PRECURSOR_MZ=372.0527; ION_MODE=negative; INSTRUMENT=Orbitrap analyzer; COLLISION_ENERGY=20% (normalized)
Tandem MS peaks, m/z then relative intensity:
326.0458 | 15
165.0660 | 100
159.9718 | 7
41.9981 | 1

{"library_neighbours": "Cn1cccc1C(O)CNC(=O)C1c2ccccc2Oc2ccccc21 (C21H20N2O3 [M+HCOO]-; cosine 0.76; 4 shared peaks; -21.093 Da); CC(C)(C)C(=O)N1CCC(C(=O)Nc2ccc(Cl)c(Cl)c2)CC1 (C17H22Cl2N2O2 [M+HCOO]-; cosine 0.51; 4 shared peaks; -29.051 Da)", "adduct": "[M+HCOO]-", "formula": "C14H15Cl2N3O2", "precursor_ion": "C15H16Cl2N3O4-", "smiles": "O=C(NCC(O)c1cccn1C)Nc1ccc(Cl)c(Cl)c1"}
